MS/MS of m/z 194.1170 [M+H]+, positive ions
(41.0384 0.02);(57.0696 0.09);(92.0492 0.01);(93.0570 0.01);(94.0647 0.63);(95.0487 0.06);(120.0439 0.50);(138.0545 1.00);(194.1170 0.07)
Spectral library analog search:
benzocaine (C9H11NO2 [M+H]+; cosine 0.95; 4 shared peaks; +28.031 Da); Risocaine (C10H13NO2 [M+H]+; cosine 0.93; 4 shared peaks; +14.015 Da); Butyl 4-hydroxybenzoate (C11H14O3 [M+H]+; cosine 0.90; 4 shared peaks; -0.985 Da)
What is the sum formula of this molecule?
C11H15NO2
Write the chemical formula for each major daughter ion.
138.0545 C7H8NO2+, 120.0439 C7H6NO+, 95.0487 C6H7O+, 94.0647 C6H8N+, 57.0696 C4H9+
Diagnostic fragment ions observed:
57.0696 = butyl cation
What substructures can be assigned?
ester; aniline nitrogen; benzene ring
What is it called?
Butyl 4-aminobenzoate
2D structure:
c1cc(C(=O)OCCCC)ccc1N
MS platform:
Orbitrap ID-X
Collision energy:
30% (normalized)
